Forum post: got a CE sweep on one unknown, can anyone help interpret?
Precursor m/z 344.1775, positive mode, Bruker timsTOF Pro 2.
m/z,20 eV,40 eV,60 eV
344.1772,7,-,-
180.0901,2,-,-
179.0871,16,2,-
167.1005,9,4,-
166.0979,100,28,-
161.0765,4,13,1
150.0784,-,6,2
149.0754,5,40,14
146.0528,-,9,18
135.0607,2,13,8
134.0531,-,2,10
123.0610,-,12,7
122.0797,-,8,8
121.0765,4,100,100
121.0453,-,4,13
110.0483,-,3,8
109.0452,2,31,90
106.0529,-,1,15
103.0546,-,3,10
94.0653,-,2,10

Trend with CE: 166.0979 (C8H12N3O+) dominant early, 121.0765 (C7H9N2+) dominant late.
{"adduct": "[M+H]+", "formula": "C19H22FN3O2", "smiles": "CN(C)c1ccnc(C(=O)NC2(c3cccc(F)c3)CCOCC2)c1", "name": "4-(dimethylamino)-N-[4-(3-fluorophenyl)oxan-4-yl]pyridine-2-carboxamide"}
